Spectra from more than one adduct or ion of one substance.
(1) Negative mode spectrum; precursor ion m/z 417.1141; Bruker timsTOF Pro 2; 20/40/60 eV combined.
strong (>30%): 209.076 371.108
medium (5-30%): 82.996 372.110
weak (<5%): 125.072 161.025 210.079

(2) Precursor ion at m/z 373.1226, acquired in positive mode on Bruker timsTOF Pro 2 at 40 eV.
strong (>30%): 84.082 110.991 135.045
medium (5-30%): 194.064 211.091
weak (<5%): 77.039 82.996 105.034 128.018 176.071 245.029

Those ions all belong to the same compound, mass 372.1159 from 417.1141 as [M+HCOO]-; 372.1153 from 373.1226 as [M+H]+.
1. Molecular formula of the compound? C19H20N2O4S
2. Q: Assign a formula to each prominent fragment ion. from the [M+HCOO]- precursor, 371.108 C19H19N2O4S-; 209.076 C10H13N2OS-; 82.996 C4H3S-
3. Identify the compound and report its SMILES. c12cc(CC(=O)N3CCC(NC(=O)c4ccsc4)CC3)ccc1OCO2
